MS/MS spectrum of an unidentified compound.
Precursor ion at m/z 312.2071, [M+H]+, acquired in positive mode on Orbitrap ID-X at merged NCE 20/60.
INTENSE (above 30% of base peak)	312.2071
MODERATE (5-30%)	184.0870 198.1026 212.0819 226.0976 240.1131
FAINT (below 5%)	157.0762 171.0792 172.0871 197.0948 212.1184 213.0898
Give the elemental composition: C19H25N3O. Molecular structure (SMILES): CCCCCc1nc(N)c(C#N)c(-c2ccco2)c1CCCC. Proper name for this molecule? 2-amino-5-butyl-4-(furan-2-yl)-6-pentylpyridine-3-carbonitrile.
